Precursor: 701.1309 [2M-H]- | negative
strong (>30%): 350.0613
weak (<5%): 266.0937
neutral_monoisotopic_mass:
351.0689
Molecular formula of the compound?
C15H14FN3O4S
Putative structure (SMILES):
c1cc(NS(=O)(=O)c2ccc(NC(C)=O)cc2)c(F)cc1C(N)=O
Which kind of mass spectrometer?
Bruker timsTOF Pro 2
CE:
stepped 20/40/60 eV
Collision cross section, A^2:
242.9
